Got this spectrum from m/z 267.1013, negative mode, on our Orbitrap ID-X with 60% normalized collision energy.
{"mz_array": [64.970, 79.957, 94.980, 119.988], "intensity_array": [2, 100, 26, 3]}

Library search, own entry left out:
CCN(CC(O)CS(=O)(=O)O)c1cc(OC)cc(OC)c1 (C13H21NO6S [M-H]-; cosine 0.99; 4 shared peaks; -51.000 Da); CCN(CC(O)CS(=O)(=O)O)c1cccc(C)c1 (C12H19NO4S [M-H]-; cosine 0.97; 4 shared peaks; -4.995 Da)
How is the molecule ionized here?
[M-H]-
Provide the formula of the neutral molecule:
C9H20N2O5S
What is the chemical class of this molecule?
Piperazines
Resolved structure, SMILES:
O=S(=O)(O)CC(O)CN1CCN(CCO)CC1
Identified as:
HEPPSO
